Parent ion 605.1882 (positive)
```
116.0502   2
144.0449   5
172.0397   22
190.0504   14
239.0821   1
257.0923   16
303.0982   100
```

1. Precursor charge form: [2M+H]+
2. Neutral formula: C15H14N2O5
3. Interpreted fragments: 303.0982 C15H15N2O5+, 257.0923 C14H13N2O3+, 172.0397 C10H6NO2+, 144.0449 C9H6NO+
4. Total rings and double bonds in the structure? 10
5. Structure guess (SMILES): C1(C(=O)O)OCCC1NC(=O)c1cc(O)nc2ccccc12
6. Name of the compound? rac-(2R,3S)-3-(2-hydroxyquinoline-4-amido)oxolane-2-carboxylic acid
7. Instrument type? Bruker timsTOF Pro 2
8. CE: 20/40/60 eV combined
9. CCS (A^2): 228.0
